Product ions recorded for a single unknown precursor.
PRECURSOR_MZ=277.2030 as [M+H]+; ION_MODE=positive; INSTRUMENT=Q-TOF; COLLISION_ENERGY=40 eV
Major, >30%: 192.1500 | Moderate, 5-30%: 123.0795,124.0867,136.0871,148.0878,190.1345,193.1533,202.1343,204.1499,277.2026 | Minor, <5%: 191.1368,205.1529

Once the [M+H]+ adduct is accounted for, M = 277.2030 - 1.0073 = 276.1957 Da.
We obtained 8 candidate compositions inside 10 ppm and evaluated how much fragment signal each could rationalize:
C15H24N4O +2.6 ppm, 90%
C13H29N2O2P -3.4 ppm, 86%
C14H29ClN2O -4.0 ppm, 83%
Given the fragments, C15H24N4O is the most plausible formula (+2.6 ppm; RDBE 6).
Taking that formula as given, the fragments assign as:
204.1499 C12H18N3+, loss of C3H7NO
202.1343 C12H16N3+, loss of C3H9NO
192.1500 C11H18N3+, loss of C4H7NO
190.1345 C11H16N3+, loss of C4H9NO
148.0878 C8H10N3+, loss of C7H15NO
136.0871 C7H10N3+, loss of C8H15NO
Rough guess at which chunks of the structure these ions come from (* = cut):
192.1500 *Nc1cnc(N2CCCCC2)c(C)c1
190.1345 *Nc1cnc(N2CCCCC2)c(C)c1
Candidate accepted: c1c(NC(=O)CN(C)C)cnc(N2CCCCC2)c1C, C15H24N4O.
Similar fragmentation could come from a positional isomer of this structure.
